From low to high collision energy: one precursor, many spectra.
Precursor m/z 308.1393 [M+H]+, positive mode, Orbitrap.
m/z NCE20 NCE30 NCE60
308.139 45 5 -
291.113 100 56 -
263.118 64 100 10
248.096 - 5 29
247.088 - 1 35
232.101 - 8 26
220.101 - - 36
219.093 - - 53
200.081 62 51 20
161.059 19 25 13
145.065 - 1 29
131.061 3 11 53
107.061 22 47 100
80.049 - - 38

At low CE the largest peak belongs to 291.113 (C18H15N2O2+); by high CE, 107.061 (C6H7N2+) is largest.
FRAGMENTS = 291.113 C18H15N2O2+, 263.118 C17H15N2O+, 248.096 C16H12N2O+, 247.088 C16H11N2O+, 232.101 C16H12N2+, 220.101 C15H12N2+, 219.093 C15H11N2+, 200.081 C11H10N3O+
FORMULA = C18H17N3O2
SMILES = COc1ccc(C2Nc3ccccc3NC3=C2C(=O)NC3)cc1
